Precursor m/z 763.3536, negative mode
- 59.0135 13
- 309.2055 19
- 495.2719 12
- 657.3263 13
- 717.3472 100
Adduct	[M+HCOO]-
Formula	C38H54O13
Fragments	717.3472 C38H53O13-, 657.3263 C36H49O11-, 309.2055 C18H29O4-, 59.0135 C2H3O2-
Class	Steroidal glycosides
Np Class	Terpenoids / Triterpenoids / Cucurbitane triterpenoids
Smiles	CC(=O)OC(C)(C)C=CC(=O)C(C)(O)C1C(O)CC2(C)C3CC=C4C(C=C(OC5OC(CO)C(O)C(O)C5O)C(=O)C4(C)C)C3(C)C(=O)CC12C
Instrument	Orbitrap ID-X
Collision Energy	20% (normalized)
